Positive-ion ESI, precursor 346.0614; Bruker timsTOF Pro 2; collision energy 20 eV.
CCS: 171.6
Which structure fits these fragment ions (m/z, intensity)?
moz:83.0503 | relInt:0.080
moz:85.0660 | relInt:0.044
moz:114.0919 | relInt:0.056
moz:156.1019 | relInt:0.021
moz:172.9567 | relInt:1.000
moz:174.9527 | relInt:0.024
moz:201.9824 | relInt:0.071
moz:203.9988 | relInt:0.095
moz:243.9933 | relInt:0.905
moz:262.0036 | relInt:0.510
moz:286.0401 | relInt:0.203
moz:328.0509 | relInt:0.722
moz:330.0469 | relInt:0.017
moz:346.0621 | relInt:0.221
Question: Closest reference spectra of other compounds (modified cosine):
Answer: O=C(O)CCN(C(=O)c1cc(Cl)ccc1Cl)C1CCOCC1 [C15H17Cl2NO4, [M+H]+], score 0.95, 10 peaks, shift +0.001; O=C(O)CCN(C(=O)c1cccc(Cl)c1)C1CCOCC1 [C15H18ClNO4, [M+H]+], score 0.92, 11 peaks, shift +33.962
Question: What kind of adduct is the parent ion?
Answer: [M+H]+
Question: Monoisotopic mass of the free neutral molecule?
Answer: 345.0535
Question: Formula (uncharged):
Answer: C15H17Cl2NO4
Question: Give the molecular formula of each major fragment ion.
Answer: 328.0509 C15H16Cl2NO3+, 286.0401 C13H14Cl2NO2+, 262.0036 C10H10Cl2NO3+, 243.9933 C10H8Cl2NO2+, 172.9567 C7H3Cl2O+
Question: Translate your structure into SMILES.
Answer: O=C(O)CCN(C(=O)c1cccc(Cl)c1Cl)C1CCOCC1
Question: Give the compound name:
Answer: 3-[1-(2,3-dichlorophenyl)-N-(oxan-4-yl)formamido]propanoic acid
